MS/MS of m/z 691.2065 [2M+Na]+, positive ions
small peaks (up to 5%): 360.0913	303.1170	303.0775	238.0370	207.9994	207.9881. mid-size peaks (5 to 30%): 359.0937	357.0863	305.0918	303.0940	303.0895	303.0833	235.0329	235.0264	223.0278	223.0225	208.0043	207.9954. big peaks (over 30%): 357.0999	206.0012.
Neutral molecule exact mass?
334.1084
What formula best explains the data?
C17H19ClN2O3
Which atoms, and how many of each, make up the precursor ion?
C34H38Cl2N4NaO6+
Detected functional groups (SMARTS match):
amide, methoxy, benzene ring, aryl chloride
Structure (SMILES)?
COC1CCCC1CNC(=O)c1ncoc1-c1ccccc1Cl
Which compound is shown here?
5-(2-chlorophenyl)-N-[(2-methoxycyclopentyl)methyl]-1,3-oxazole-4-carboxamide
Which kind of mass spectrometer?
Bruker timsTOF Pro 2
Collision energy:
60 eV
Collision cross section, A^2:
248.8
